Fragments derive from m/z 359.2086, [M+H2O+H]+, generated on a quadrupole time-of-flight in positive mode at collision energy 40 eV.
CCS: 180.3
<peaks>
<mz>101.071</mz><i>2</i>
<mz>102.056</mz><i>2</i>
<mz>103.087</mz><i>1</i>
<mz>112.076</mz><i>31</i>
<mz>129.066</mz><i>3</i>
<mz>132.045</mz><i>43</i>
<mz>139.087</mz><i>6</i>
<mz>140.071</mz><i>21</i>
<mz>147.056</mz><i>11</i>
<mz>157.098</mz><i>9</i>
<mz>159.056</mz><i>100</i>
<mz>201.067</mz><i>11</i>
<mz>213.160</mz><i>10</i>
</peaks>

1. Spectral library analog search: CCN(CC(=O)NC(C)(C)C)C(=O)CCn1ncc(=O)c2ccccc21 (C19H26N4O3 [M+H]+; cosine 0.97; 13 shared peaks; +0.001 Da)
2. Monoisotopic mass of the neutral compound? 340.1899
3. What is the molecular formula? C19H24N4O2
4. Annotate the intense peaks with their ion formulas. 159.056 C9H7N2O+, 147.056 C8H7N2O+, 140.071 C7H10NO2+, 132.045 C8H6NO+, 112.076 C6H10NO+
5. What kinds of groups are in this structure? urea; benzene ring; morpholine; pyrazole
6. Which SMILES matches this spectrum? C=Cc1ccc(CCNC(=O)N2CCOC(c3ccnn3C)C2)cc1
